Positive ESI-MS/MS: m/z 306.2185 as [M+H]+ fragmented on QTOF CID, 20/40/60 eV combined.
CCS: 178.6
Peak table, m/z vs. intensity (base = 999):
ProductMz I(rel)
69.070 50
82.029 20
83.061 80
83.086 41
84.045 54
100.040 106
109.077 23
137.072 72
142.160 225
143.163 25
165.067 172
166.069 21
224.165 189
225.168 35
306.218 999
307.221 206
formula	C17H27N3O2
smiles	c1(CCC(=O)N2CCCCC2CC(C)C)nc(C2CC2)no1
